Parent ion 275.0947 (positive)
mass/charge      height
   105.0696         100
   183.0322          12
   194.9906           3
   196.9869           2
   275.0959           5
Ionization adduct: [M+H]+
Candidate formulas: C8H14F4N4S (-0.4 ppm), C15H15ClN2O (+0.5 ppm), C7H17Cl2FN6 (-0.6 ppm), C10H12F2N4O3 (-1.2 ppm); 14 CHNOPSFCl formulas within 5 ppm
Which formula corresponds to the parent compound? C15H15ClN2O
Enter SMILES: Cc1ccccc1CNc1cc(C(N)=O)ccc1Cl
So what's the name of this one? 4-chloro-3-{[(2-methylphenyl)methyl]amino}benzamide
Instrument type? Orbitrap ID-X
CE: 15% (normalized)
